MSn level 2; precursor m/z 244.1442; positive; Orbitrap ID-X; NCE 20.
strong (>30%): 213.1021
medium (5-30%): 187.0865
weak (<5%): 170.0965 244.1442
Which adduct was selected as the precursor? [M+H]+
Formulas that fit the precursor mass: C14H17N3O (-1.0 ppm), C6H19ClFN7 (-2.2 ppm), C9H17F4N3 (+4.4 ppm)
Chemical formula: C14H17N3O
Compound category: Carbazoles
Tentative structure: c12ccc(C(N)=O)cc1c1c([nH]2)CCC(NC)C1
Any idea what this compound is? Frovatriptan
